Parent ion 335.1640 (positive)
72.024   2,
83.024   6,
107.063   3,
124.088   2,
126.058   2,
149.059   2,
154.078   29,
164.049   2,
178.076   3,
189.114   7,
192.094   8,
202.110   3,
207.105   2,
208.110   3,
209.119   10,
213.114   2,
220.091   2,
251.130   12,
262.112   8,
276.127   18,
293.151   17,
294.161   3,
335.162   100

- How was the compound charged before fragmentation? [M+H]+
- Mass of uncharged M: 334.1554
- Which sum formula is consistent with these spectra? C15H19FN6O2
- Annotated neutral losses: C2H2O (ketene) to 293.151
- Structure, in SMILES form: CCc1ncnc(N2CCC(NC(C)=O)(c3nc(C)no3)C2)c1F
- Which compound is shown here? N-[1-(6-ethyl-5-fluoropyrimidin-4-yl)-3-(3-methyl-1,2,4-oxadiazol-5-yl)pyrrolidin-3-yl]acetamide
- Which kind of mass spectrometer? Bruker timsTOF Pro 2
- CE: 20/40/60 eV combined
